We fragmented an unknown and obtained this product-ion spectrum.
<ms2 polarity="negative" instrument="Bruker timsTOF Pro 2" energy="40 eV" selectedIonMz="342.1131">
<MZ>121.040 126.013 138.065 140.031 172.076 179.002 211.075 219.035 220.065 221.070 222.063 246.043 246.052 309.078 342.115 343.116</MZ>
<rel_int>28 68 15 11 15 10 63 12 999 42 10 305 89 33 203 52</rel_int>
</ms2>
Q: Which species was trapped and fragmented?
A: [M-H]-
Q: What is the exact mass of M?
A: 343.1200
Q: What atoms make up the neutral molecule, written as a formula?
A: C17H18ClN5O
Q: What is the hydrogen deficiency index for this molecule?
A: 11
Q: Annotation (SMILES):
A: Cc1nn(-c2ccc(Cl)cc2)c(NC(=O)Cc2cnn(C)c2)c1C
